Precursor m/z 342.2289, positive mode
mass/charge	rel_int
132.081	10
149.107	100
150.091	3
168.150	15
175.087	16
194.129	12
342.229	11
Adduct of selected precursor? [M+H]+
Possible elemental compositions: C19H27N5O (+0.2 ppm), C11H29ClFN9 (-0.7 ppm), C16H28FN5O2 (-3.2 ppm), C18H31NO5 (+4.1 ppm); 10 CHNOPSFCl formulas within 5 ppm
What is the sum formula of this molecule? C19H27N5O
Parent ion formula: C19H28N5O+
Structural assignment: CCc1c(NC(=O)NC2CCCc3cccnc32)cnn1CC(C)C
MS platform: Orbitrap ID-X
Collision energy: 20% (normalized)
